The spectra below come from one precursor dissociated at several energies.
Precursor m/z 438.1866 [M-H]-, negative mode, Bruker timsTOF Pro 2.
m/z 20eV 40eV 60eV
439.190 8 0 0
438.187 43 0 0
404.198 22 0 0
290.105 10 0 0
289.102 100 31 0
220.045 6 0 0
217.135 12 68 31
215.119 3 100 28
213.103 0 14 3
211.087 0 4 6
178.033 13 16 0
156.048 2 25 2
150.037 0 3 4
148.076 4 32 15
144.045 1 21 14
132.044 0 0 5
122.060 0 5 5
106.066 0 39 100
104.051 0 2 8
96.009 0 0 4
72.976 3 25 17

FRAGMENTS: 217.135 C13H17N2O-; 215.119 C13H15N2O-; 213.103 C13H13N2O-; 178.033 C9H8NOS-; 156.048 C7H10NOS-; 148.076 C9H10NO-; 144.045 C9H6NO-; 106.066 C7H8N-
FORMULA: C24H29N3O3S
SMILES: Cc1ccc(NC(=O)CSCC(=O)N2CCC(C(=O)NCc3ccccc3)CC2)cc1
NAME: N-benzyl-1-[2-({[(4-methylphenyl)carbamoyl]methyl}sulfanyl)acetyl]piperidine-4-carboxamide
